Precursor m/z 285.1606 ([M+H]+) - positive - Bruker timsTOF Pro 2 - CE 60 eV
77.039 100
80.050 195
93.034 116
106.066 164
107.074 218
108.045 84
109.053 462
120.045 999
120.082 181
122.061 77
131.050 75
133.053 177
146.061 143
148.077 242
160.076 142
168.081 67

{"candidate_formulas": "C17H20N2O2 (+3.0 ppm), C11H22F2N2O4 (-5.1 ppm), C9H24N4O4S (+5.3 ppm); 22 CHNOPSFCl formulas within 10 ppm", "formula": "C17H20N2O2", "rdbe": "9", "smiles": "C(c1ncccc1C)N1CC(C)(CO)Oc2ccccc21", "name": "{2-methyl-4-[(3-methylpyridin-2-yl)methyl]-3,4-dihydro-2H-1,4-benzoxazin-2-yl}methanol"}
